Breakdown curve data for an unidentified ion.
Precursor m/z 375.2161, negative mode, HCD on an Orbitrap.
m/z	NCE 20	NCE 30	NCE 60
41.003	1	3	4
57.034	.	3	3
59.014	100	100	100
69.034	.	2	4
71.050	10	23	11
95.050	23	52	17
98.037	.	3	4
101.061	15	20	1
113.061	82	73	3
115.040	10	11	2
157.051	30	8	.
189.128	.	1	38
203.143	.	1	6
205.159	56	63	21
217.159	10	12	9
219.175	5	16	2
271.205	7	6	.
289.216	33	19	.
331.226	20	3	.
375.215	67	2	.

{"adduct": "[M-H]-", "fragments": "331.226 C21H31O3-; 289.216 C19H29O2-; 219.175 C15H23O-; 217.159 C15H21O-; 205.159 C14H21O-; 189.128 C13H17O-; 157.051 C7H9O4-; 115.040 C5H7O3-", "formula": "C22H32O5", "class": "Prenol lipids / Diterpenoids", "np_class": "Terpenoids / Diterpenoids", "smiles": "CC(=O)OCC(=CC(=O)O)CCC1C(C)=CC(=O)C2C(C)(C)CCCC12C", "name": "16-Acetoxy-6-oxo-7,13-labdadien-15-oic acid", "reported_from": "Acritopappus confertus"}
